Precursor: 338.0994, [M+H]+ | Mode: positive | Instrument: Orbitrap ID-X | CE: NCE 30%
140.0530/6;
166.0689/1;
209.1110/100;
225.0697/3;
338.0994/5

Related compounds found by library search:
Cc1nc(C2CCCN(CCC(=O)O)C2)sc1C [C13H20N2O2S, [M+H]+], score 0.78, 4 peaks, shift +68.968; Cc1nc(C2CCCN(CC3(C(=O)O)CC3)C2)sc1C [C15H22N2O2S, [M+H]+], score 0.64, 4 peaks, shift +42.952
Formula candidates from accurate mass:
C7H12F5N7O3 (-0.2 ppm), C15H11N7O3 (-0.6 ppm), C15H19N3O2S2 (+0.8 ppm), C13H24NO3PS2 (-4.1 ppm); 44 CHNOPSFCl formulas within 5 ppm
Formula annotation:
C15H19N3O2S2
Note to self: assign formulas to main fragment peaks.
225.0697 C10H13N2O2S+; 209.1110 C11H17N2S+; 140.0530 C7H10NS+
How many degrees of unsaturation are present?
8
SMILES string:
Cc1nc(C2CCCN(Cc3nc(C(=O)O)cs3)C2)sc1C
